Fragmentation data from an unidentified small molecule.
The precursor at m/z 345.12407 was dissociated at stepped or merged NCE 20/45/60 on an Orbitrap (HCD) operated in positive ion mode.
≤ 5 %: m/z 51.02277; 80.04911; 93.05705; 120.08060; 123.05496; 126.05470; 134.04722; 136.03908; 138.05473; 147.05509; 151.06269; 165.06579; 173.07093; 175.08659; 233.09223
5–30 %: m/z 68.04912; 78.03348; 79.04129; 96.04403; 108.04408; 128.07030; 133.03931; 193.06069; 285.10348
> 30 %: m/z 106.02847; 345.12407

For [M+H]+ the neutral molecule weighs 345.12407 - 1.0073 = 344.1168.
41 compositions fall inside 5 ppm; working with C18H17FN2O4 (-1.3 ppm; RDBE 11).
Explained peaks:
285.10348 C16H14FN2O2+, loss of C2H4O2
193.06069 C9H9N2O3+, loss of C9H9FO
128.07030 C6H10NO2+, loss of C12H8FNO2
108.04408 C6H6NO+, loss of C12H12FNO3
106.02847 C6H4NO+, loss of C12H14FNO3
79.04129 C5H5N+, loss of C13H13FNO4
78.03348 C5H4N+, loss of C13H14FNO4
Substructure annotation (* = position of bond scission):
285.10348 *C1CC(Oc2ccccc2F)CN1C(=O)c1cccnc1
193.06069 *C(C(=O)OC)N(*)C(=O)c1cccnc1
128.07030 *C1CC(C(=O)OC)N(*)C1
108.04408 *C(=O)c1cccnc1
The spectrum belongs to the C18H17FN2O4 compound COC(=O)C1CC(Oc2ccccc2F)CN1C(=O)c1cccnc1.
Stereochemistry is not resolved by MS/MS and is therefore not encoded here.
